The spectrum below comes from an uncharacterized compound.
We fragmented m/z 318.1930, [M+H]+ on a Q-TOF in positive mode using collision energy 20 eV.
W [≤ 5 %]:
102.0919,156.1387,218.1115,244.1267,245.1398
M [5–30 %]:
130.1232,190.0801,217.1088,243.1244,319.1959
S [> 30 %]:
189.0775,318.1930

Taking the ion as [M+H]+, the neutral mass is 318.1930 - 1.0073 = 317.1857 Da.
10 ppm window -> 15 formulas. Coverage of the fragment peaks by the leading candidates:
C16H23N5O2 +1.7 ppm, 83%
C16H31NOS2 +3.2 ppm, 83%
C11H24ClN9 +4.4 ppm, 83%
C15H27NO6 +5.9 ppm, 83%
C14H22F3N5 +9.4 ppm, 83%
Explained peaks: C16H23N5O2 ties C11H24ClN9. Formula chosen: C16H23N5O2 (+1.7 ppm, RDBE 8).
My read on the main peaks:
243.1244 C13H15N4O+, loss of C3H9NO
217.1088 C11H13N4O+, loss of C5H11NO
189.0775 C9H9N4O+, loss of C7H15NO
130.1232 C7H16NO+, loss of C9H8N4O
The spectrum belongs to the C16H23N5O2 compound O(C)CCN1CCN(c2nccc3c(=O)[nH]cnc23)CC1CC.
